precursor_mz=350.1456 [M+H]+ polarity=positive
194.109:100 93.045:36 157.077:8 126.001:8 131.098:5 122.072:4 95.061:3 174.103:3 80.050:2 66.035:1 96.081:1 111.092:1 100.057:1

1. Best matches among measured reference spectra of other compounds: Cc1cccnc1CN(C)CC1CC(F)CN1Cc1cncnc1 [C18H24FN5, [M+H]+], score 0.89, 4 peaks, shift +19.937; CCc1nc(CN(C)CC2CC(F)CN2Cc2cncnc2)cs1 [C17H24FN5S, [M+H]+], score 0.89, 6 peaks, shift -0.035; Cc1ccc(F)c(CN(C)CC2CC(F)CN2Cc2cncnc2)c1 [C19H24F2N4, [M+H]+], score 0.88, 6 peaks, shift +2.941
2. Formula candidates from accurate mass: C16H20FN5OS (+3.0 ppm), C9H24ClN5O7 (+5.4 ppm), C13H24N3O6P (-5.6 ppm), C12H22F3NO7 (+10.0 ppm); 63 CHNOPSFCl formulas within 10 ppm
3. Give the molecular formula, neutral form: C16H20FN5OS
4. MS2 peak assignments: 194.109 C10H13FN3+, 157.077 C7H10FN2O+, 93.045 C5H5N2+
5. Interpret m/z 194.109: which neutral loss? C6H8N2OS
6. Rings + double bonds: 9
7. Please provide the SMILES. CN(CC1CC(F)CN1Cc1cncnc1)C(=O)Nc1ccsc1
8. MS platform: Bruker timsTOF Pro 2
9. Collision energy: 40 eV
10. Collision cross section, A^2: 178.7
